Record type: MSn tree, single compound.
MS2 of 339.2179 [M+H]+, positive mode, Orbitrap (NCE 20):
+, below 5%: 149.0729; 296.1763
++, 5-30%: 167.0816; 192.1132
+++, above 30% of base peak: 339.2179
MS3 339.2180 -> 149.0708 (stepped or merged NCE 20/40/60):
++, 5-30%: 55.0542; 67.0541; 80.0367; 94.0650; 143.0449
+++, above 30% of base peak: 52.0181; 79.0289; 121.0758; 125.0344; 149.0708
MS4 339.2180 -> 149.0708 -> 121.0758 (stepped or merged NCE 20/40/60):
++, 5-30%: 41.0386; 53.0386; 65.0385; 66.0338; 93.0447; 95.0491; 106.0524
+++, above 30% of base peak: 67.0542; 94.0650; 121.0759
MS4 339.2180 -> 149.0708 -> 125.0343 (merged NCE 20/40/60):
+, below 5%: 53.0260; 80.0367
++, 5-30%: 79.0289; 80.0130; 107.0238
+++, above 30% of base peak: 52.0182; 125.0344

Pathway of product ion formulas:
C20H27N4O+ -(C12H18N2)-> C8H9N2O+ -(CO)-> C7H9N2+
1. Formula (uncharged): C20H26N4O
2. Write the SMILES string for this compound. C1CCc2nc(C(=O)N3CCN(c4cccc(C)c4C)CC3)cn2C1
3. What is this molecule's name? 1-(2,3-DIMETHYLPHENYL)-4-{5H,6H,7H,8H-IMIDAZO[1,2-A]PYRIDINE-2-CARBONYL}PIPERAZINE
